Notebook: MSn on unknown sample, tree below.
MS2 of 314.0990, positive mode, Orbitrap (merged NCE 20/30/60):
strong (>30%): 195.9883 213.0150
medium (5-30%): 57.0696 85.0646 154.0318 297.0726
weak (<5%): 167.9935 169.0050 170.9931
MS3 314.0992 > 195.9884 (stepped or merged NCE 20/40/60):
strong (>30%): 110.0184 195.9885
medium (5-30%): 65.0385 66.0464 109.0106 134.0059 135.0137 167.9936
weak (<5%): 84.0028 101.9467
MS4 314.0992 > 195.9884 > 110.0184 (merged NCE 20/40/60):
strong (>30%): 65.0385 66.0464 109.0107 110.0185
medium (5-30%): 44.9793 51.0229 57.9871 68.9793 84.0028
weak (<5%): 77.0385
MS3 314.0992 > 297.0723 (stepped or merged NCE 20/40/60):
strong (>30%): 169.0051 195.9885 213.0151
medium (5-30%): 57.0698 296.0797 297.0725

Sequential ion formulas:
C13H20N3O2S2+ -(C5H14N2O)-> C8H6NOS2+ -(C2NOS)-> C6H6S+
C13H20N3O2S2+ -(H3N)-> C13H17N2O2S2+
adduct: [M+H]+
formula: C13H19N3O2S2
smiles: O=C(CC(C)C)NC(=S)Nc1sc(C)c(C)c1C(N)=O
name: 4,5-dimethyl-2-{[(3-methylbutanoyl)carbamothioyl]amino}thiophene-3-carboxamide
